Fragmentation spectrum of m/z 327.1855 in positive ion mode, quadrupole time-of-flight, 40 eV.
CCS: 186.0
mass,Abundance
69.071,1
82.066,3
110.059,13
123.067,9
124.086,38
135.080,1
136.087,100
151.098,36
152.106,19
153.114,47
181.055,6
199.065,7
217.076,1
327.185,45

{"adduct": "[M+H]+", "formula": "C15H26N4O2S", "smiles": "O=S(=O)(CCC1CCCCC1)NCc1nnc2n1CCCC2"}
